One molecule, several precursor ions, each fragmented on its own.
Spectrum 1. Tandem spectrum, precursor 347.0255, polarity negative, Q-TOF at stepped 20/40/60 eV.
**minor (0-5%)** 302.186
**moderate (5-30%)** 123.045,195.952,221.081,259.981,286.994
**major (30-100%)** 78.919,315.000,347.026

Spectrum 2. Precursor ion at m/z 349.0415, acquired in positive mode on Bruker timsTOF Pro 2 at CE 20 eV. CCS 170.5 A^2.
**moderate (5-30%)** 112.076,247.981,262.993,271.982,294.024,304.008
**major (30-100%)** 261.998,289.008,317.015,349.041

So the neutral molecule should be 348.0328 from 347.0255 as [M-H]-, 348.0342 from 349.0415 as [M+H]+.
1. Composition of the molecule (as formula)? C13H13BrN6O
2. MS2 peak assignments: from the [M+H]+ precursor, 317.015 C12H10BrN6+; 262.993 C10H8BrN4+; 261.998 C11H9BrN3+; 247.981 C10H7BrN3+
3. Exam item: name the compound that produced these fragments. 5-bromo-2-[(3S,4S)-3-methoxy-4-(1H-1,2,3-triazol-4-yl)pyrrolidin-1-yl]pyridine-3-carbonitrile
4. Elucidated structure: COC1CN(c2ncc(Br)cc2C#N)CC1c1c[nH]nn1
